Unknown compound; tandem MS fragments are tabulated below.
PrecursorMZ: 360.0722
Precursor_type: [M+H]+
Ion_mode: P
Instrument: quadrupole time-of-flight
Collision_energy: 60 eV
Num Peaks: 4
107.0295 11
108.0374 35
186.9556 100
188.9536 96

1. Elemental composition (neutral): C14H19BrFN3O2
2. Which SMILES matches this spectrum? C(c1cc(Br)ccc1F)N(C)CC(=O)NCCNC(C)=O
